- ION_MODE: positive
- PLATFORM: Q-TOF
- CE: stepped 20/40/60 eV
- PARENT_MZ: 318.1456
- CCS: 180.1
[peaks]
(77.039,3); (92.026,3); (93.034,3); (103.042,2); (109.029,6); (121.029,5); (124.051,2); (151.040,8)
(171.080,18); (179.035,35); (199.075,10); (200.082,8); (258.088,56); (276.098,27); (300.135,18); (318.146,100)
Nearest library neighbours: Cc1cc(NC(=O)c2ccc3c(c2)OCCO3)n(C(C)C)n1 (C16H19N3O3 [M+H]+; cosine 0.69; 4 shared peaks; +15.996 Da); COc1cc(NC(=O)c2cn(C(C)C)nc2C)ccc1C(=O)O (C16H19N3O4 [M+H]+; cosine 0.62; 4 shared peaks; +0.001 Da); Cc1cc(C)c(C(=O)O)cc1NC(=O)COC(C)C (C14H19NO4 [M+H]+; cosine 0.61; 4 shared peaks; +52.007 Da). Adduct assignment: [M+H]+. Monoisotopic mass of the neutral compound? 317.1376. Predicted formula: C16H19N3O4. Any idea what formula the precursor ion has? C16H20N3O4+. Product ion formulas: 300.135 C16H18N3O3+; 276.098 C13H14N3O4+; 258.088 C13H12N3O3+; 200.082 C11H10N3O+; 179.035 C9H7O4+. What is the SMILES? Cc1cc(NC(=O)c2cccc(OCC(=O)O)c2)nn1C(C)C. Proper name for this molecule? 2-(3-{[5-methyl-1-(propan-2-yl)-1H-pyrazol-3-yl]carbamoyl}phenoxy)acetic acid.
